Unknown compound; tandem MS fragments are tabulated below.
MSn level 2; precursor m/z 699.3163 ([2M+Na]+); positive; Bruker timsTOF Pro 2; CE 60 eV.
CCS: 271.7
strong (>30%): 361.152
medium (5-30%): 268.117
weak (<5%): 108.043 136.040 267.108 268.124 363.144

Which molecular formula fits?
C20H22N2O3
Which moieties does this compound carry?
amide; benzene ring
SMILES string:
O=C(COc1ccccc1)NCCC(=O)N1CCCc2ccccc21
